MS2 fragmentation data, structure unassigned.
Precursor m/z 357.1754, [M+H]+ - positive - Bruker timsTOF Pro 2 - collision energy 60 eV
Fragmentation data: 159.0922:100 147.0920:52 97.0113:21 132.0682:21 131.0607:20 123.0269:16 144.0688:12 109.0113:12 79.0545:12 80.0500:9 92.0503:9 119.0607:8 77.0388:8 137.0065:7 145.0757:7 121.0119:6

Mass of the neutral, [M+H]+ basis: 357.1754 - 1.0073 = 356.1681 Da
Elemental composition C19H24N4OS (+2.9 ppm, RDBE 10), picked from 60 formulas within 10 ppm.
Given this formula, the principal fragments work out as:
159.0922 C10H11N2+, loss of C9H14N2OS
147.0920 C9H11N2+, loss of C10H14N2OS
132.0682 C8H8N2+, loss of C11H17N2OS
131.0607 C8H7N2+, loss of C11H18N2OS
97.0113 C5H5S+, loss of C14H20N4O
Proposed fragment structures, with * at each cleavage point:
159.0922 *Cn1c(CC)nc2ccccc21
147.0920 *n1c(CC)nc2ccccc21
97.0113 *C(*)c1cccs1
Taken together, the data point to CCc1nc2ccccc2n1CC(=O)NCC(c1cccs1)N(C)C (C19H24N4OS).
